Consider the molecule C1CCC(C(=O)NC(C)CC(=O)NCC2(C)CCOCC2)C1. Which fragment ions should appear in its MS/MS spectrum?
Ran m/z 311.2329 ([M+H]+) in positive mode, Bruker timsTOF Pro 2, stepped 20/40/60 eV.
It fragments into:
69.0704 3 C5H9+
86.0606 7 C4H8NO+
95.0859 5 C7H11+
97.0652 4 C6H9O+
113.0966 6 C7H13O+
114.0916 5 C6H12NO+
130.1230 7 C7H16NO+
140.1074 12 C8H14NO+
156.1021 2 C8H14NO2+
172.1338 8 C9H18NO2+
182.1181 100 C10H16NO2+
198.1492 14 C11H20NO2+
215.1756 17 C11H23N2O2+
311.2331 44 C17H31N2O3+
Collision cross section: 183.1
